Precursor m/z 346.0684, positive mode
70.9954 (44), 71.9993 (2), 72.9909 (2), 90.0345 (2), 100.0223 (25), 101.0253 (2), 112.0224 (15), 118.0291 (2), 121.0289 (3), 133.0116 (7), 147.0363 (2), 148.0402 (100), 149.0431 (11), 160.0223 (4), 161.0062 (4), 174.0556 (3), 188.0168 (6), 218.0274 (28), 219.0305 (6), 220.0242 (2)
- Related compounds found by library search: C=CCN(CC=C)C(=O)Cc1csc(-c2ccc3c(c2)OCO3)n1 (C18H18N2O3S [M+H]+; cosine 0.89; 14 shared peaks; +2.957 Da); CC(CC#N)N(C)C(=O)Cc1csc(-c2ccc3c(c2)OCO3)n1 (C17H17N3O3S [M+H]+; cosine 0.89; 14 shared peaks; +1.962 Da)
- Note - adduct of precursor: [M+H]+
- what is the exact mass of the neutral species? 345.0606
- So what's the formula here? C16H15N3O2S2
- Molecular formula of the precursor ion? C16H16N3O2S2+
- Major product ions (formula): 218.0274 C11H8NO2S+, 188.0168 C10H6NOS+, 160.0223 C9H6NS+, 112.0224 C5H6NS+, 100.0223 C4H6NS+
- What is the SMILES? c1csc(CCNCc2csc(-c3ccc4c(c3)OCO4)n2)n1
- Name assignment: {[2-(1,3-dioxaindan-5-yl)-1,3-thiazol-4-yl]methyl}[2-(1,3-thiazol-2-yl)ethyl]amine
- MS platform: Bruker timsTOF Pro 2
- Which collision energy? 60 eV
- CCS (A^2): 182.8
